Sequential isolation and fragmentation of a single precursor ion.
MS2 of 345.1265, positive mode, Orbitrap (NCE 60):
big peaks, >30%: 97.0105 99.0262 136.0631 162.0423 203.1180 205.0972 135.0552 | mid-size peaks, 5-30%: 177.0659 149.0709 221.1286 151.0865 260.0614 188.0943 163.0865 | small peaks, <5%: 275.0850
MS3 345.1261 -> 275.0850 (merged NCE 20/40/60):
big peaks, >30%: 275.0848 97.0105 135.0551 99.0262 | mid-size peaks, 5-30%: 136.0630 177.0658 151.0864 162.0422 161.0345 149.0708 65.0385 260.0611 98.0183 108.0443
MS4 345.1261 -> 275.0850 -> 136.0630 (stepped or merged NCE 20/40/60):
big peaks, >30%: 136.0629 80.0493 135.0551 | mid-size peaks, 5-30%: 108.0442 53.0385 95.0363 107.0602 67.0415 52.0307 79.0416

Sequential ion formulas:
C18H21N2O3S+ -(C4H6O)-> C14H15N2O2S+ -(C7H7OS)-> C7H8N2O+
1. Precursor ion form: [M+H]+
2. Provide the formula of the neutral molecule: C18H20N2O3S
3. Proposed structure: CN1C(=O)C(C)(C)COc2ccc(NC(=O)Cc3cccs3)cc21
